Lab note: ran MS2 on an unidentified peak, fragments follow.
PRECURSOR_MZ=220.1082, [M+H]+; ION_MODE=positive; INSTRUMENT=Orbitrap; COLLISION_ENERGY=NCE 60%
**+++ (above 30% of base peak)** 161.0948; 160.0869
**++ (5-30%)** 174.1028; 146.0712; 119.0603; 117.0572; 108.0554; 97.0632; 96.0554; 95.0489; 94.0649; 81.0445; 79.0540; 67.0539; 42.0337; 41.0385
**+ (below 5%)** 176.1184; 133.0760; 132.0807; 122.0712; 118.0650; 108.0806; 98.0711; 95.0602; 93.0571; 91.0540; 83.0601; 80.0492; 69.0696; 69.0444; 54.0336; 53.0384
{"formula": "C11H13N3O2", "smiles": "c1c(C(=O)O)c(C)n(-c2ccn(C)n2)c1C"}
